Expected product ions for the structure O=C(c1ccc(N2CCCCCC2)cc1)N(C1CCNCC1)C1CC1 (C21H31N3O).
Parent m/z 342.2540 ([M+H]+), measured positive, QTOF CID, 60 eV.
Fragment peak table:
91.0542[7]
118.0655[12]
119.0720[6]
120.0809[8]
132.0809[10]
146.0969[8]
174.1281[23]
202.1224[100]
Ion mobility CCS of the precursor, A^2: 192.5
